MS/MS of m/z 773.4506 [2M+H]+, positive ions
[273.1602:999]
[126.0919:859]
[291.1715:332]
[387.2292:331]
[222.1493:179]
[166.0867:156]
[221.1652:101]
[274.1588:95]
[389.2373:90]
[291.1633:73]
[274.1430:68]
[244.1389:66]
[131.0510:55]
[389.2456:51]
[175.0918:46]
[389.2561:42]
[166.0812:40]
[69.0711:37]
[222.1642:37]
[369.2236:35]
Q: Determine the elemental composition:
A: C22H30N2O4
Q: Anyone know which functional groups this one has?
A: carboxylic acid; amide; benzene ring
Q: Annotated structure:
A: O=C(NCC(C(=O)O)c1ccccc1)C1CCC(NC(=O)C2CCCC2)CC1
Q: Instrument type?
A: Bruker timsTOF Pro 2
Q: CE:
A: 60 eV
Q: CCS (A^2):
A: 277.2
